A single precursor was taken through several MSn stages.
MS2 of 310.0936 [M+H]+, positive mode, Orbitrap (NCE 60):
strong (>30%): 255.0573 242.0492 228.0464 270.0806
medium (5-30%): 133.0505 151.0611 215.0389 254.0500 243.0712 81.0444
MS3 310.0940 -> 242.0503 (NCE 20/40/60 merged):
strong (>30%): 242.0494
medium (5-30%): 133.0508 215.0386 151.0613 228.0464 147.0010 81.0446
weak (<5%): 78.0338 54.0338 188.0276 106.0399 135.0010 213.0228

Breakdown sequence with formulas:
C13H14F2N5S+ -(C2H6F2)-> C11H8N5S+
Deduce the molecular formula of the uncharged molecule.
C13H13F2N5S
Give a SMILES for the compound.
CCc1cc2c(Nc3cnn(C)c3C(F)F)ncnc2s1
